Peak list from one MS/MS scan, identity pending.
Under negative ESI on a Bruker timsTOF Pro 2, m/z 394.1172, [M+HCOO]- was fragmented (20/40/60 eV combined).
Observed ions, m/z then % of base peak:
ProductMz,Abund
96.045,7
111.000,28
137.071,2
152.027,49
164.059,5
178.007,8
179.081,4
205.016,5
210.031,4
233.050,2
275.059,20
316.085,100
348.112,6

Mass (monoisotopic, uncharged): 349.1193
Precursor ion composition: C18H21ClN3O5-
Peak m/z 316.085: C16H15ClN3O2-
Q: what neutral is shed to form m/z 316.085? C2H6O3
Empirical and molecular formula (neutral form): C17H20ClN3O3
What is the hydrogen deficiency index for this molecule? 9
Predicted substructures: methoxy; urea; benzene ring; aryl chloride
Inferred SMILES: Cc1noc(C2CC2)c1NC(=O)NC(COC)c1ccc(Cl)cc1
